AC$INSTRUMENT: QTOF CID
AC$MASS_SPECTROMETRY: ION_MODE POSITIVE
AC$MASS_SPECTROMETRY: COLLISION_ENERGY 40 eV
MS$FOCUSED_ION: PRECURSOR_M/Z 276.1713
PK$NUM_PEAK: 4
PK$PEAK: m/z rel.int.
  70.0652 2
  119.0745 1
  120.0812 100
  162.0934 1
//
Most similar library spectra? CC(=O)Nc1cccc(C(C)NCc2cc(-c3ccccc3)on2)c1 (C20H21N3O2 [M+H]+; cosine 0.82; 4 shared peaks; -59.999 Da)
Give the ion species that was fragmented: [M+H]+
Formula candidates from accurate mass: C12H22FN3O3 (-1.8 ppm), C15H21N3O2 (+2.3 ppm), C13H26NO3P (-3.7 ppm), C10H22ClN7 (+5.5 ppm), C8H18FN9O (+8.0 ppm); 9 CHNOPSFCl formulas within 10 ppm
Provide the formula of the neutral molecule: C15H21N3O2
Which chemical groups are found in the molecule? amide; secondary amine; benzene ring; pyrrolidine
Propose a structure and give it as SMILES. CC(=O)N(C)c1ccc(CNC(=O)C2CCCN2)cc1
